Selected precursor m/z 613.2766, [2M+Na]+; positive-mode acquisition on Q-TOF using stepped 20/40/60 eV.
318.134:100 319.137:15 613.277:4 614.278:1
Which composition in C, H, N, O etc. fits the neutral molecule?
C16H17N5O
Ion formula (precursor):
C32H34N10NaO2+
RDBE:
11
